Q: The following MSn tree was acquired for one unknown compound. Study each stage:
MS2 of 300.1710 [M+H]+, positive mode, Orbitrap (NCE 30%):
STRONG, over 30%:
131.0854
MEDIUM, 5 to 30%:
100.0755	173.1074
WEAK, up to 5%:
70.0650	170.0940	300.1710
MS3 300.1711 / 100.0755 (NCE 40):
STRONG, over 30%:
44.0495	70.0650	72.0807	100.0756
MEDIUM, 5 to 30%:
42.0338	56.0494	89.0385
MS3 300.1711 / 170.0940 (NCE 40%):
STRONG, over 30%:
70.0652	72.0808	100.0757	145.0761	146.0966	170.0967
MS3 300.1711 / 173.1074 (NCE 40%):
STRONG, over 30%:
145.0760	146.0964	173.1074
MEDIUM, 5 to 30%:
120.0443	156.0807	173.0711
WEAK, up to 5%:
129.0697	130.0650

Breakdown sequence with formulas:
C17H22N3O2+, minus C12H12N2O gives C5H10NO+
C17H22N3O2+, minus C6H9NO2 gives C11H13N2+
{"formula": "C17H21N3O2", "smiles": "CN1CCOC(c2nc(Cc3ccc4c(c3)CCC4)no2)C1"}
